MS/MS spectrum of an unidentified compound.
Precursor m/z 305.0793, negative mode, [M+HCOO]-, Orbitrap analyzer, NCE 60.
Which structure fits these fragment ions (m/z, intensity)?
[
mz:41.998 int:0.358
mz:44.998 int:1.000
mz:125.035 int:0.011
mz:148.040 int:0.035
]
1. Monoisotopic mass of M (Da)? 260.0808
2. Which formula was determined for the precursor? C11H14FN2O7-
3. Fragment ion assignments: 41.998 CNO-
4. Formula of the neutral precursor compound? C10H13FN2O5
5. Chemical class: Pyrimidine 2-deoxyribonucleosides
6. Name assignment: Clevudine
7. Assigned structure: Cc1cn(C2OC(CO)C(O)C2F)c(=O)[nH]c1=O
